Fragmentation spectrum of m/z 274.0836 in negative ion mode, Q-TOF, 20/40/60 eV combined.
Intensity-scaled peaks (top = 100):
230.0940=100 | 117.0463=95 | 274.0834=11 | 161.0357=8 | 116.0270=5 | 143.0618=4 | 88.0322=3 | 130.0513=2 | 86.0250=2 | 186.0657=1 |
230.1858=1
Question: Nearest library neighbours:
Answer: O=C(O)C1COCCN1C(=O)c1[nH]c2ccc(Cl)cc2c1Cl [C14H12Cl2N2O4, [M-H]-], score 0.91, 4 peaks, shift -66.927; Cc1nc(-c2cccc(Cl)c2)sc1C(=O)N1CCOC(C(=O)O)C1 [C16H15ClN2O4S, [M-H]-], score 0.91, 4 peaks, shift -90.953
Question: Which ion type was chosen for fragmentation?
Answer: [M-H]-
Question: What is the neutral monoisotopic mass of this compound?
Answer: 275.0906
Question: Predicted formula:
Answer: C13H13N3O4
Question: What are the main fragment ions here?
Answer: 230.0940 C12H12N3O2-; 117.0463 C7H5N2-
Question: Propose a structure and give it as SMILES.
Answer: O=C(O)C1COCCN1C(=O)c1n[nH]c2ccccc12
